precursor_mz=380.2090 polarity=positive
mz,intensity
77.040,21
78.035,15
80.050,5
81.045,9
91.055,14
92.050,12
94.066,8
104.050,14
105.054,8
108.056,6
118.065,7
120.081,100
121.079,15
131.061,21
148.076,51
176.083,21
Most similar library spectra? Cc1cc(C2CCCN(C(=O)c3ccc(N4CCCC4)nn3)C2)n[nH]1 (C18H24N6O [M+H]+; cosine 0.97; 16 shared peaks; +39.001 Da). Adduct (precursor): [M+H]+. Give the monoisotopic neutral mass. 379.2008. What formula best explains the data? C21H25N5O2. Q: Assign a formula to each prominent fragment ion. 176.083 C9H10N3O+, 148.076 C9H10NO+, 131.061 C8H7N2+, 120.081 C8H10N+, 77.040 C6H5+. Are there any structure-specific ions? 77.040 = phenyl. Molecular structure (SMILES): CCN(C(=O)c1ccc(N2CCCC2)nn1)C1CCN(c2ccccc2)C1=O. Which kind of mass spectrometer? Bruker timsTOF Pro 2. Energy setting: 60 eV. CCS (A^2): 197.7.
